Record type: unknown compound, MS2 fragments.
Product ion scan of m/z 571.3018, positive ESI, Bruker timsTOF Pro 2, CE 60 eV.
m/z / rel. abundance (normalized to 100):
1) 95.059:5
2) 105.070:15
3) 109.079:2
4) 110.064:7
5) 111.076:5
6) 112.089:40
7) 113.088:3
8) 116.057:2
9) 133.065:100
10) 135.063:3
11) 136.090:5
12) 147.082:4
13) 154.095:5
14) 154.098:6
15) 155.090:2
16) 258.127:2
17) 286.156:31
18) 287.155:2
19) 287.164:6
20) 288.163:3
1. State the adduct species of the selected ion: [2M+H]+
2. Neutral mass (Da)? 285.1477
3. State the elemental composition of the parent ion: C32H39N6O4+
4. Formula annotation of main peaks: 286.156 C16H20N3O2+; 133.065 C9H9O+; 112.089 C5H10N3+
5. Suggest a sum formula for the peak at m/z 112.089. C5H10N3+
6. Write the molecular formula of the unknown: C16H19N3O2
7. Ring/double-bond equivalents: 9
8. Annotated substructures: amide, benzene ring, pyrazole
9. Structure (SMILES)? Cc1[nH]nc(C)c1NC(=O)CC1CCOc2ccccc21
